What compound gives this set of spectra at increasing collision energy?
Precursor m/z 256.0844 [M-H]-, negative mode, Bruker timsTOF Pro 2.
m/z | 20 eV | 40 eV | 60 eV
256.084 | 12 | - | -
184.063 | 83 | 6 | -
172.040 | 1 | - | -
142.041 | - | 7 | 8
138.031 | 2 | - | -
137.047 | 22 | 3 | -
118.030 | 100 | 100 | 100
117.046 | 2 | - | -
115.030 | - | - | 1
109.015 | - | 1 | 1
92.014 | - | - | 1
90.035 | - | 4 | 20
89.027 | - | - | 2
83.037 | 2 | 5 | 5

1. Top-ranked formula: C12H11N5O2
2. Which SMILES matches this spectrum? [nH]1cnnc1NC(=O)C(C)Oc1ccc(C#N)cc1
